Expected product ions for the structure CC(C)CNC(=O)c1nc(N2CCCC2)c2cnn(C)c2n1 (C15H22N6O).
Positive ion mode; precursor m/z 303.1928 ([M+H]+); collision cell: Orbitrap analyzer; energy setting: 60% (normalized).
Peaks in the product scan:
- INTENSE, 30-100%: 220.1191
- MODERATE, 5-30%: 55.0540 57.0697 70.0648 148.0613 202.1086 229.1194
- FAINT, 0-5%: 135.0661 160.0616 175.0977 185.0819 187.0851
